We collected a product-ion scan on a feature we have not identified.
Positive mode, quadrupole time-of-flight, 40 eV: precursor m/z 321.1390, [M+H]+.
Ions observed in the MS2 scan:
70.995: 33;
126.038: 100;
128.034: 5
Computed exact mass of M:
320.1307
Best-matching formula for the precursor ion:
C15H21N4O2S+
What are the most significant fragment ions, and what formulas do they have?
126.038 C6H8NS+
Label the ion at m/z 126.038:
C6H8NS+
Going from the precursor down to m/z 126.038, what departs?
C9H13N3O2
Write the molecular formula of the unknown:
C15H20N4O2S
Unsaturation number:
8
Detected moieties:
amide; tertiary amine; piperazine; thiazole
Resolved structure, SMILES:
n1c(CN2CCN(C(=O)c3cc(C)no3)CC2)csc1CC
